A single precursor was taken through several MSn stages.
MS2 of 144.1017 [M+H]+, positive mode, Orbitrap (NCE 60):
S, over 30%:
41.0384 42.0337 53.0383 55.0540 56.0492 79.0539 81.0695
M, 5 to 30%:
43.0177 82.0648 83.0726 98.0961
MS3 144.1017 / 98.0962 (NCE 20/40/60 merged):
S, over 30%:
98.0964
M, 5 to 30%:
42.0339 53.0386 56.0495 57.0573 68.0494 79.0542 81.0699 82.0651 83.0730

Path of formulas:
C7H14NO2+, minus CH2O2 gives C6H12N+
Write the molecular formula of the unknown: C7H13NO2. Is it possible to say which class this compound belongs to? Carboxylic acids and derivatives. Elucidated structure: C1CC1C(C)C(N)C(=O)O. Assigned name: C7H13NO2. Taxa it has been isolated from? Amanita castanopsidis.
